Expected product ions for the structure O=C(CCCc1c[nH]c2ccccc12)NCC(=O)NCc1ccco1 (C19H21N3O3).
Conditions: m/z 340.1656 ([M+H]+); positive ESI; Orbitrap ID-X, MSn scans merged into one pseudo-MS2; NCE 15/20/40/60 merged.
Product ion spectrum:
ProductMz  height (%)
243.113  29
197.107  10
186.091  100
168.081  14
158.096  8
155.082  19
144.081  18
143.073  9
139.054  9
130.065  40
81.033  38
53.039  11
